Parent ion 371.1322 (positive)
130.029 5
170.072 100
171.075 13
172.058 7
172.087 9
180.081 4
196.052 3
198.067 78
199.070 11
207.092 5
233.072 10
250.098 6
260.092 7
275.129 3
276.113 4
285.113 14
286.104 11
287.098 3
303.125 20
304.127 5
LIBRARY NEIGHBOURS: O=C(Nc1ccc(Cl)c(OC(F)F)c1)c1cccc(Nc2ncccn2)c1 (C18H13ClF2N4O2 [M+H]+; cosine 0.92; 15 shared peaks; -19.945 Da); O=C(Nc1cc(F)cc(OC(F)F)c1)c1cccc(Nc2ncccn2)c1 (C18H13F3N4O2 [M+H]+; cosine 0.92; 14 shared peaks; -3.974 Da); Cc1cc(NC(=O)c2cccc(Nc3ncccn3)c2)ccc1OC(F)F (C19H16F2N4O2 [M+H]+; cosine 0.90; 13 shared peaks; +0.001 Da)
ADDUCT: [M+H]+
FORMULA: C19H16F2N4O2
FRAGMENTS: 303.125 C18H15N4O+, 285.113 C18H13N4+, 172.087 C10H10N3+, 172.058 C8H8F2NO+, 130.029 C8H4NO+
RDBE: 13
SMILES: Cc1ccc(NC(=O)c2cccc(Nc3ncccn3)c2)cc1OC(F)F
INSTRUMENT: Bruker timsTOF Pro 2
COLLISION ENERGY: 40 eV
CCS: 182.8
